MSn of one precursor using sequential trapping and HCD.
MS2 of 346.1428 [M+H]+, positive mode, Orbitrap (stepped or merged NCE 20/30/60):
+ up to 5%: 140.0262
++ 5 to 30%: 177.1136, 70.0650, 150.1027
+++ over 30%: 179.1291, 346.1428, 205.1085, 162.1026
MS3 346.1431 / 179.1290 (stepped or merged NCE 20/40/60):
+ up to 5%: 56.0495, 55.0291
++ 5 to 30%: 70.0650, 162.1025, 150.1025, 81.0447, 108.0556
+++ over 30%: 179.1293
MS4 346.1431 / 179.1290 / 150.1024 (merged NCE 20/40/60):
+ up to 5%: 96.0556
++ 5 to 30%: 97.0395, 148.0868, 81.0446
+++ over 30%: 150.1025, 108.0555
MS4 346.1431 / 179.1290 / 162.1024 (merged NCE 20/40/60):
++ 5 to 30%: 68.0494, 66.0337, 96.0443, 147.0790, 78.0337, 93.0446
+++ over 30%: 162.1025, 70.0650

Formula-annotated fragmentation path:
C17H21ClN5O+, minus C8H6ClNO gives C9H15N4+, minus CH3N gives C8H12N3+
C17H21ClN5O+, minus C8H6ClNO gives C9H15N4+, minus H3N gives C9H12N3+
{"formula": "C17H20ClN5O", "smiles": "Cc1ccc(NC(=O)NCc2ccnc(N3CCCC3)n2)c(Cl)c1"}
